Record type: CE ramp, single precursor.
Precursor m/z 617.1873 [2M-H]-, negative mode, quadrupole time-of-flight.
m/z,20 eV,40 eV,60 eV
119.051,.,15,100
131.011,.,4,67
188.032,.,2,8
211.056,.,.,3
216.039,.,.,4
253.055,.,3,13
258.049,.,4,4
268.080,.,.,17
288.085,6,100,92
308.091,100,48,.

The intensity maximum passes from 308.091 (C16H13F3NO2-) at low energy to 119.051 (C8H7O-) at high energy.
Peak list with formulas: 308.091 C16H13F3NO2-; 288.085 C16H12F2NO2-; 253.055 C15H8FNO2-; 131.011 C6H2F3-; 119.051 C8H7O-. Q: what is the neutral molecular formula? C16H14F3NO2. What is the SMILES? CC(c1cccc(O)c1)N(C)C(=O)c1ccc(F)c(F)c1F. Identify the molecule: 2,3,4-trifluoro-N-[1-(3-hydroxyphenyl)ethyl]-N-methylbenzamide.
